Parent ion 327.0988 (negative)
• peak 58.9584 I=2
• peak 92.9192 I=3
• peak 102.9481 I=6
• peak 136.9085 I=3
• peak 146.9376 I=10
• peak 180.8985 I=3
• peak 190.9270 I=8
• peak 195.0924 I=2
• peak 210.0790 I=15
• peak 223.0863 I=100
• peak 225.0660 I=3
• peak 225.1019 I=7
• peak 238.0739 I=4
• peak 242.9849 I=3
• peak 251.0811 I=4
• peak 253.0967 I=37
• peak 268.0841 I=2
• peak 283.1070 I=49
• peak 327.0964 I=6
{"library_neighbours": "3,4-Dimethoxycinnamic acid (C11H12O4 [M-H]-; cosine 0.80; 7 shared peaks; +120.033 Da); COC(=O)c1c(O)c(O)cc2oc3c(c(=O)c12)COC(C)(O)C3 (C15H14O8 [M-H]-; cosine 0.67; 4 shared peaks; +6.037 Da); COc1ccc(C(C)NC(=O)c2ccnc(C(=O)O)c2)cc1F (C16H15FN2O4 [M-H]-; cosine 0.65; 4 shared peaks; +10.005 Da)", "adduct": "[M-H]-", "neutral_mass": "328.1059", "candidate_formulas": "C13H12F4N6 (+0.4 ppm), C17H16N2O5 (+0.5 ppm), C23H14F2 (-0.9 ppm), C17H22ClFOS (-1.0 ppm), C12H17ClN6O3 (+3.1 ppm); 32 CHNOPSFCl formulas within 5 ppm", "formula": "C17H16N2O5", "class": "Naphthyridines", "groups": "carboxylic acid, methoxy, benzene ring, pyridine", "smiles": "COc1cc2nc(O)c3c(C)nc(C)c(C(=O)O)c3c2cc1OC", "instrument": "Orbitrap ID-X", "collision_energy": "merged NCE 15/20/60"}
